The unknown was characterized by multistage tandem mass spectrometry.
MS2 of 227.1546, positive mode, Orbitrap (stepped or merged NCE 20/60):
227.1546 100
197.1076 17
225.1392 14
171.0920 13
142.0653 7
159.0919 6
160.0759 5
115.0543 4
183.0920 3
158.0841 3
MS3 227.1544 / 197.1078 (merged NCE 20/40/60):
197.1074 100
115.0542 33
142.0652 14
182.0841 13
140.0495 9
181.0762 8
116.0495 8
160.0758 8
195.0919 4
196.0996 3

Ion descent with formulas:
C15H19N2+, minus C2H6 gives C13H13N2+
Give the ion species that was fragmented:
[M+H]+
Based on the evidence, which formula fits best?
C15H18N2
Ontology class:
Aminoquinolines and derivatives
Output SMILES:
C1CCCN(c2cc(C)c3ccccc3n2)C1
